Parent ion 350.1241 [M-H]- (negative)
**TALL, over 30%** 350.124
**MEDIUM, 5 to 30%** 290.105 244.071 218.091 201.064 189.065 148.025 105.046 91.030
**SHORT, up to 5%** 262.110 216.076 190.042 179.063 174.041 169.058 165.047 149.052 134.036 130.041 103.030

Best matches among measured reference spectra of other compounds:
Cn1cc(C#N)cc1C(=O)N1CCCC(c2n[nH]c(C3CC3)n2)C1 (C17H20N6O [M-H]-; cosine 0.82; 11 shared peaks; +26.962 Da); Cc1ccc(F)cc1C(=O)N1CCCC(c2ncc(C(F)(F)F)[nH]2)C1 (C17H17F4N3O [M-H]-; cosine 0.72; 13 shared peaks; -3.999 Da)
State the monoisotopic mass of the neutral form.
351.1307
What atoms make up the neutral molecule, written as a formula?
C16H16F3N5O
Deduced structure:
Cn1cc(C#N)cc1C(=O)N1CCCC(c2ncc(C(F)(F)F)[nH]2)C1
Which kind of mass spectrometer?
Bruker timsTOF Pro 2
Collision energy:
40 eV
CCS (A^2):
173.8
